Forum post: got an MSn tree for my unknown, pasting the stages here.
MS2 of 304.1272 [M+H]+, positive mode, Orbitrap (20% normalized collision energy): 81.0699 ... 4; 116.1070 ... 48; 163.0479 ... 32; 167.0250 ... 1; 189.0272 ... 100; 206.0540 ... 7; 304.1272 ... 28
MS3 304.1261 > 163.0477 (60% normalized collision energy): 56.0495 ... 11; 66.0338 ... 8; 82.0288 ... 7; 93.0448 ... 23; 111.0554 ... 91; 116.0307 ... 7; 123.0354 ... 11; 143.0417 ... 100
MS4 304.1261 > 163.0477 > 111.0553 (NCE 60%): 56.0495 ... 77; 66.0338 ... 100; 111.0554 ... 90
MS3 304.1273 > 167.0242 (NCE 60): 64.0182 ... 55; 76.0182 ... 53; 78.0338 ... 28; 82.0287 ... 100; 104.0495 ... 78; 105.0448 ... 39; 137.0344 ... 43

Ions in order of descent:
C13H17F3N3O2+ -(C7H11NO2)-> C6H6F3N2+
FORMULA	C13H16F3N3O2
SMILES	O=C(Nc1ccc(C(F)(F)F)nc1)NC1(CO)CCCC1
